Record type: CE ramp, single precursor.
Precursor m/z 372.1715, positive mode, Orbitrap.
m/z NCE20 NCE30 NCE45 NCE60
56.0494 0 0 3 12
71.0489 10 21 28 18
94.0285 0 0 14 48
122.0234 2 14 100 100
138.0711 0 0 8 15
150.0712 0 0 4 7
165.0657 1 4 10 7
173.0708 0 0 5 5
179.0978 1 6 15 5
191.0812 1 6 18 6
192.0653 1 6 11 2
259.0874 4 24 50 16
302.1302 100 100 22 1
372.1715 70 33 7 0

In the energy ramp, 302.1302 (C16H17FN3O2+) starts as the base peak and 122.0234 (C6H4NO2+) ends as it.
What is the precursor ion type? [M+H]+
Give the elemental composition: C20H22FN3O3
Suggested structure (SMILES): O=C(c1ccnc(OC2CCOC2)c1)N1CCN(c2ccc(F)cc2)CC1
